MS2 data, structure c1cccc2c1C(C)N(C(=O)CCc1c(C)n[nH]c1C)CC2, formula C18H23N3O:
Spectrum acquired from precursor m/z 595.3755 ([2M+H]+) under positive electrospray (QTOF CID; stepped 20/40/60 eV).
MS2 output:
mass=109.0776, height=4 <C6H9N2+>
mass=131.0852, height=5 <C10H11+>
mass=148.1131, height=17 <C10H14N+>
mass=151.0854, height=5
mass=298.1911, height=100 <C18H24N3O+>
